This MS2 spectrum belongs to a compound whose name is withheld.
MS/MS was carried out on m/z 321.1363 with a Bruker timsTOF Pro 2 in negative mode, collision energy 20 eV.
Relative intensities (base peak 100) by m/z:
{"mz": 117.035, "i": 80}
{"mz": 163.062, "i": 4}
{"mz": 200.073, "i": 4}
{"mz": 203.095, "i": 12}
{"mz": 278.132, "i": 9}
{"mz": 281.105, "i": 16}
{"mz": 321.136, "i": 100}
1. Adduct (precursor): [M-H]-
2. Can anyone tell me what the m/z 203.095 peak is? C10H11N4O-
3. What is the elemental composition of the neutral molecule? C18H18N4O2
4. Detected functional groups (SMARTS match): amide, benzene ring, furan
5. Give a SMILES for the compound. O=C(NCc1nnc(C2CC2)n1C1CC1)c1coc2ccccc12
